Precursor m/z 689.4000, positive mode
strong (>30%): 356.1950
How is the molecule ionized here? [2M+Na]+. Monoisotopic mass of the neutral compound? 333.2052. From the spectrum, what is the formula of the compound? C18H27N3O3. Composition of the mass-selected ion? C36H54N6NaO6+. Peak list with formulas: 356.1950 C18H27N3NaO3+. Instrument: Bruker timsTOF Pro 2. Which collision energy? 40 eV. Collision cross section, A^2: 263.9.
